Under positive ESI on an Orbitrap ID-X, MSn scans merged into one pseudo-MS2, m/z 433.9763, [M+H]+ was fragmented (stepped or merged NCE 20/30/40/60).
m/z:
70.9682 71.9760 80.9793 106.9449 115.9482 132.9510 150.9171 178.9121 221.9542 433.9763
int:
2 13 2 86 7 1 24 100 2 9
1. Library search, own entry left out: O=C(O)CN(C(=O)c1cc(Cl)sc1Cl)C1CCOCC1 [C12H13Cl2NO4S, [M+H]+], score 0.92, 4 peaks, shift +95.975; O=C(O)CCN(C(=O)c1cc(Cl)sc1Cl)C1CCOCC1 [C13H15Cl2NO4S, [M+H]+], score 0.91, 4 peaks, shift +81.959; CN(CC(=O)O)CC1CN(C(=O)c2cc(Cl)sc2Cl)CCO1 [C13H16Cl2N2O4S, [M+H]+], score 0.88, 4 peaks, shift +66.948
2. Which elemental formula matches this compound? C16H11Cl2F2N3OS2
3. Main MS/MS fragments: 178.9121 C5HCl2OS+, 150.9171 C4HCl2S+, 115.9482 C4HClS+
4. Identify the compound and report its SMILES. O=C(c1cc(Cl)sc1Cl)N1CCN(c2nc3c(F)cc(F)cc3s2)CC1
